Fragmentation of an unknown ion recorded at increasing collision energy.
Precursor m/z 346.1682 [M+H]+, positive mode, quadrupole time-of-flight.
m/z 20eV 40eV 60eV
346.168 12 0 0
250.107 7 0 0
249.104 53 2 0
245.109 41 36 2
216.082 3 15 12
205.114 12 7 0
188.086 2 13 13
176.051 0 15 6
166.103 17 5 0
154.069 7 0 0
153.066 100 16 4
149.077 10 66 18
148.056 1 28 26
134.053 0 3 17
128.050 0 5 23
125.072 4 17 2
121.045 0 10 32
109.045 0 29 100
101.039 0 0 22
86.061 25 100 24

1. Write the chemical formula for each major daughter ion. 176.051 C10H7FNO+; 166.103 C10H13FN+; 149.077 C10H10F+; 148.056 C9H7FN+; 134.053 C9H7F+; 121.045 C8H6F+; 109.045 C7H6F+; 86.061 C4H8NO+
2. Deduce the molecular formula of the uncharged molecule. C17H20FN5O2
3. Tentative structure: CN(C)C(=O)Cn1cc(C(=O)N2CCCC2c2cccc(F)c2)nn1
